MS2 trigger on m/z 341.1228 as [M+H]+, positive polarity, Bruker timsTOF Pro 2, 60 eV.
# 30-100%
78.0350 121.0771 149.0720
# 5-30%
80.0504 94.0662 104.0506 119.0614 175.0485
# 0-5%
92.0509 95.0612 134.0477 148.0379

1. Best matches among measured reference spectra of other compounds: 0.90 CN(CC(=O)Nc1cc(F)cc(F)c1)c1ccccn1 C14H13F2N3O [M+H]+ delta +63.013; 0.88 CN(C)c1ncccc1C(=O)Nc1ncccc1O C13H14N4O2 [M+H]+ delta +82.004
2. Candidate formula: C15H15F3N4O2
3. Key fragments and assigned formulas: 175.0485 C7H6F3N2+
4. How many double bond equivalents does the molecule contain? 9
5. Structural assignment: CN(C(=O)Cn1nc(C(F)(F)F)c2c1CCOC2)c1ccccn1
